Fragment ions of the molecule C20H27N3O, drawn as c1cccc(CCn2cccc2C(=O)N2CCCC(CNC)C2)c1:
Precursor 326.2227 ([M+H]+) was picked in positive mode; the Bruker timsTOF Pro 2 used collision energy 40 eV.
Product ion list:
strong (>30%): 105.0706 [C8H9+] 198.0920 [C13H12NO+]
medium (5-30%): 96.0817 [C6H10N+] 103.0547 [C8H7+] 124.0765 [C7H10NO+] 131.0503 155.1189 [C8H15N2O+] 168.0821 [C12H10N+] 170.0975 [C12H12N+] 180.0817 [C13H10N+]
weak (<5%): 80.0504 [C5H6N+]
